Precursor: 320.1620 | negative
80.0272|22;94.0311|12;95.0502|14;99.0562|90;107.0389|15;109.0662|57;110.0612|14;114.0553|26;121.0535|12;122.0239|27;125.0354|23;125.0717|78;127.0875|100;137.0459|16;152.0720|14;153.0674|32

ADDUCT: [M-H]-
NEUTRAL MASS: 321.1689
FORMULA: C16H23N3O4
PRECURSOR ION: C16H22N3O4-
FRAGMENTS: 153.0674 C7H9N2O2-, 127.0875 C6H11N2O-, 125.0717 C6H9N2O-, 109.0662 C7H9O-, 99.0562 C4H7N2O-
RDBE: 7
SMILES: CCCc1occc1C(=O)NCC(=O)N1CCCC1C(=O)NC
INSTRUMENT: Bruker timsTOF Pro 2
COLLISION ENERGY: 60 eV
CCS: 176.7
